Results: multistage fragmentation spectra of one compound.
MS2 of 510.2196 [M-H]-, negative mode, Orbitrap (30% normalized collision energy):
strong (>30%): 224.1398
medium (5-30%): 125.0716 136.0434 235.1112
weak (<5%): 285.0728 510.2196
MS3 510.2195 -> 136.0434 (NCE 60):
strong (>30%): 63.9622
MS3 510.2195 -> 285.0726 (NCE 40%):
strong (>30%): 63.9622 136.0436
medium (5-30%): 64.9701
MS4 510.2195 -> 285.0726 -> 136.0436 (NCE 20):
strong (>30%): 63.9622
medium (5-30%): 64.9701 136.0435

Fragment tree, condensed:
C23H36N5O4S2- -(C19H26N4O2S)-> C4H10NO2S-
C23H36N5O4S2- -(C11H19N3O2)-> C12H17N2O2S2- -(C8H7NS)-> C4H10NO2S-
Formula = C23H37N5O4S2
Smiles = CCNCCS(=O)(=O)NCC1(c2ccccc2)SC(NC(=O)C(C)(C)C)=NN1C(=O)C(C)(C)C
Name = Litronesib
